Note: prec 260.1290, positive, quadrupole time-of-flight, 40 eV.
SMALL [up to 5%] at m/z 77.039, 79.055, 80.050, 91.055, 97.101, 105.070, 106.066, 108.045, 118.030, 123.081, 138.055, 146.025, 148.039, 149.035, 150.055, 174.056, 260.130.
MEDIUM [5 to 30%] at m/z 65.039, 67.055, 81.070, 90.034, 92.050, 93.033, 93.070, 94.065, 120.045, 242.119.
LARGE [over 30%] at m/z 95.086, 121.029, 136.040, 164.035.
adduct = [M+H]+
formula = C15H17NO3
name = 3-(cyclohept-4-ene-1-amido)benzoic acid
smiles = O=C(O)c1cccc(NC(=O)C2CCC=CCC2)c1
